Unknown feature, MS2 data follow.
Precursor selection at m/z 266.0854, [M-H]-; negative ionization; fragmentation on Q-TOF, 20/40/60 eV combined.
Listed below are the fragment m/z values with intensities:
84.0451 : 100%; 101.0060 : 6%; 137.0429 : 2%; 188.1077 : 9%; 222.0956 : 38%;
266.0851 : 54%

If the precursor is [M-H]-, then M = 266.0854 + 1.0073 = 267.0927 Da.
Formula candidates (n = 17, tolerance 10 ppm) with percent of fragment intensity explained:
C13H17NO3S -0.9 ppm, 96%
C9H19ClN3O2P +8.7 ppm, 70%
C9H13N7OS +9.2 ppm, 66%
m/z 137.0429 -> C8H9S- (from C13H17NO3S); no match within C9H19ClN3O2P.
C13H17NO3S (-0.9 ppm, RDBE 6) gives the best fit to the product ions.
Product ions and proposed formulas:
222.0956 C12H16NOS-, loss of carbon dioxide (CO2)
84.0451 C4H6NO-, loss of C9H10O2S
Proposed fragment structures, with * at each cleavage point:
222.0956 *C1(C(=O)NC(C)c2cc(C)sc2C)CC1
84.0451 *NC(=O)C1(*)CC1
Candidate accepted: Cc1cc(C(C)NC(=O)C2(C(=O)O)CC2)c(C)s1, C13H17NO3S.
Can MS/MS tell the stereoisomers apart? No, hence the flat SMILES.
